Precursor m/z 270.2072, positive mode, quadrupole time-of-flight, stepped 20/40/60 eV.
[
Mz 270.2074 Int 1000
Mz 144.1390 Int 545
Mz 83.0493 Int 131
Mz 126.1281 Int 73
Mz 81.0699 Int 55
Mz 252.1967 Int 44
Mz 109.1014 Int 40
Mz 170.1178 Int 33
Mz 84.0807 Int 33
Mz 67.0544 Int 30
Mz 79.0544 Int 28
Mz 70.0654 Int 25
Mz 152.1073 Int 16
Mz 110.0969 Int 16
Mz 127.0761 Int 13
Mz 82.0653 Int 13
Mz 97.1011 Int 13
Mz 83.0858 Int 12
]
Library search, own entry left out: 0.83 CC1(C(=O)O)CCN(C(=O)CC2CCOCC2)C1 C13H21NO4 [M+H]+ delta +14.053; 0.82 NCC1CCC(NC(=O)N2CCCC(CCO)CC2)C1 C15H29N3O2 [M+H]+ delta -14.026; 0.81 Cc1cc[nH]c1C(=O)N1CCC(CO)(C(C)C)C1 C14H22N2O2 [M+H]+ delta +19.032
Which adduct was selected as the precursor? [M+H]+
Formula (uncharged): C15H27NO3
Which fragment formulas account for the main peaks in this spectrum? 144.1390 C8H18NO+, 126.1281 C8H16N+, 83.0493 C5H7O+
What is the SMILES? CC(C)C1(CO)CCN(C(=O)CC2CCOCC2)C1
